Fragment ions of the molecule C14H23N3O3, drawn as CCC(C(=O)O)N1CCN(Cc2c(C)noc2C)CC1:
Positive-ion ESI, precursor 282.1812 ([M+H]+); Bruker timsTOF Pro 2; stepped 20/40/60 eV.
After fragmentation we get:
ABUNDANT [above 30% of base peak]: 173.129 127.124 110.060 68.050
LESS ABUNDANT [5-30%]: 282.181 171.113 84.068 83.060
LOW ABUNDANCE [below 5%]: 125.107 98.097
